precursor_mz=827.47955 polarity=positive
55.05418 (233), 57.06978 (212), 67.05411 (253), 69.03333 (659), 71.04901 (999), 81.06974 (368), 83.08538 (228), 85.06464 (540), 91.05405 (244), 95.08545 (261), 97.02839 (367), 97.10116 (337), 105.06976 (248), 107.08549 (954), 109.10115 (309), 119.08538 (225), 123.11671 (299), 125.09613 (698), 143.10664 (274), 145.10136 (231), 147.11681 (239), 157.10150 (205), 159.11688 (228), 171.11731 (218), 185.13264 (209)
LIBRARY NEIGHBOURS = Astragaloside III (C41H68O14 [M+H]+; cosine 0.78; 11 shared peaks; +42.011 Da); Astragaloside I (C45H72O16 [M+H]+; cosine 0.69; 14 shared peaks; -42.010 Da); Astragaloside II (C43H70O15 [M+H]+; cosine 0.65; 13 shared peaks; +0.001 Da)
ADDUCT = [M+H]+
FORMULA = C43H70O15
FRAGMENTS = 125.09613 C8H13O+, 107.08549 C8H11+, 85.06464 C5H9O+, 71.04901 C4H7O+, 69.03333 C4H5O+
CLASS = Lipids and lipid-like molecules > Steroids and steroid derivatives > Steroidal glycosides
NAME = Isoastragaloside II
SMILES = CC(=O)OC1C(O)COC(OC2CCC34CC35CCC3(C)C(C6(C)CCC(C(C)(C)O)O6)C(O)CC3(C)C5CC(OC3OC(CO)C(O)C(O)C3O)C4C2(C)C)C1O
MAIN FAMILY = Fabaceae
INSTRUMENT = Orbitrap ID-X
COLLISION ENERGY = NCE 60
